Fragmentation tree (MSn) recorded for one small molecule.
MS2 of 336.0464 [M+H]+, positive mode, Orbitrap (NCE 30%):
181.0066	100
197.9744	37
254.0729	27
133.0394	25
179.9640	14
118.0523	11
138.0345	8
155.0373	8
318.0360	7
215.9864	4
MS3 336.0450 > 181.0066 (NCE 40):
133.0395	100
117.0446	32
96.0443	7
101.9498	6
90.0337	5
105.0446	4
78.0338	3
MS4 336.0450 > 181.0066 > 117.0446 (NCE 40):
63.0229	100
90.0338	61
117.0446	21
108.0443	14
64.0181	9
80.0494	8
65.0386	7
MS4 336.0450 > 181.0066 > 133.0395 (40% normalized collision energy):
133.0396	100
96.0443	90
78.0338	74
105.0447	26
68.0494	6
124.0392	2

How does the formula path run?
C14H11FN3O4S+ -(C7H6FNO2)-> C7H5N2O2S+ -(O2S)-> C7H5N2+
C14H11FN3O4S+ -(C7H6FNO2)-> C7H5N2O2S+ -(OS)-> C7H5N2O+
Formula	C14H10FN3O4S
Smiles	O=C(O)c1cc(F)ccc1NS(=O)(=O)c1c[nH]c2ncccc12
